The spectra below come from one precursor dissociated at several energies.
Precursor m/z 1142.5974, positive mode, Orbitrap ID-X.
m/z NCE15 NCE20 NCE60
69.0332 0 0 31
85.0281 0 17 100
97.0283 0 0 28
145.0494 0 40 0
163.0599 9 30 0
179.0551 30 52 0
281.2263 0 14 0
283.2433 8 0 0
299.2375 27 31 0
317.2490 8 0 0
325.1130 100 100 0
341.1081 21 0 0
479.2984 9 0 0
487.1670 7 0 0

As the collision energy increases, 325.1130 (C12H21O10+) gives way to 85.0281 (C4H5O2+) as the dominant ion.
{"adduct": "[M+NH4]+", "fragments": "341.1081 C12H21O11+; 325.1130 C12H21O10+; 299.2375 C21H31O+; 281.2263 C21H29+; 179.0551 C6H11O6+; 163.0599 C6H11O5+; 145.0494 C6H9O4+; 97.0283 C5H5O2+", "formula": "C53H88O25", "class": "Steroids and steroid derivatives / Steroidal glycosides", "smiles": "COC1CC(OC2CCC3(C)C(=CCC4C3CCC3(C)C(C(C)O)CCC43O)C2)OC(C)C1OC1OC(C)C(OC2OC(COC3OC(COC4OC(CO)C(O)C(O)C4O)C(O)C(O)C3O)C(O)C(O)C2O)C(OC)C1O"}
